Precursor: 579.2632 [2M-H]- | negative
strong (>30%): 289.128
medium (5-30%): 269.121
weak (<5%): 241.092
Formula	C12H17F3N4O
Instrument	Bruker timsTOF Pro 2
Collision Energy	stepped 20/40/60 eV
Ccs	234.2
